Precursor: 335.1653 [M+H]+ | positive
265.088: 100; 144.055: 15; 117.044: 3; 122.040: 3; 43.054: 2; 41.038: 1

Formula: C20H19FN4
Fragments: 265.088 C15H10FN4+
Smiles: CCCCCn1c(-c2ccc(F)cc2)nc2nc3ccccc3nc21
Name: 2-(4-fluorophenyl)-1-pentyl-1H-imidazo[4,5-b]quinoxaline
Instrument: Orbitrap ID-X
Collision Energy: NCE 60%
